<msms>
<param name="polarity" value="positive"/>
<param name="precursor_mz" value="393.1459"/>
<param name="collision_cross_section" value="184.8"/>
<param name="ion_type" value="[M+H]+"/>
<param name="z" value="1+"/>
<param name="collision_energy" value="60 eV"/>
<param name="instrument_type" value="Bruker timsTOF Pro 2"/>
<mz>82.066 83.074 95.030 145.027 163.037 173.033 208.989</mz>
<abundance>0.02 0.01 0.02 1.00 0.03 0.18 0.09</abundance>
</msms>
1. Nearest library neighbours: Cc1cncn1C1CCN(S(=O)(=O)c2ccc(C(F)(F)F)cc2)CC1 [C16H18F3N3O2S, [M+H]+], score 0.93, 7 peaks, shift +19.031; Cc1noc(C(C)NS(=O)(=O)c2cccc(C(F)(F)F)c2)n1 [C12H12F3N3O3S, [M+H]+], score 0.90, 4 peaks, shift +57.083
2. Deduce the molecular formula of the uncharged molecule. C17H23F3N2O3S
3. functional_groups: tertiary amine, sulfonamide, benzene ring, piperidine, morpholine, trifluoromethyl
4. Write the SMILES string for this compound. CC1CN(C2CCN(S(=O)(=O)c3cccc(C(F)(F)F)c3)CC2)CCO1
